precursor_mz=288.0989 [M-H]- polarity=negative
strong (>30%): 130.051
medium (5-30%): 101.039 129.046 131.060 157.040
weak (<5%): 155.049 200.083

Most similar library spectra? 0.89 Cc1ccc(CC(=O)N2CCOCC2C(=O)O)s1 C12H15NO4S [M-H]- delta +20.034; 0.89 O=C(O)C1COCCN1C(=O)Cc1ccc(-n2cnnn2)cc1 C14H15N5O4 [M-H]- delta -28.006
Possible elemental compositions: C14H15N3O4 (-0.3 ppm), C11H16FN3O5 (-4.2 ppm), C17H17ClFN (+9.8 ppm); 32 CHNOPSFCl formulas within 10 ppm
Formula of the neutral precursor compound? C14H15N3O4
Note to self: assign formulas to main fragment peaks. 157.040 C9H5N2O-, 131.060 C8H7N2-, 130.051 C5H8NO3-, 129.046 C8H5N2-
Assigned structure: O=C(O)C1CN(C(=O)Cc2n[nH]c3ccccc23)CCO1
Which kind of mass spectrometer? Bruker timsTOF Pro 2
Which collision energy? 40 eV
CCS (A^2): 164.6
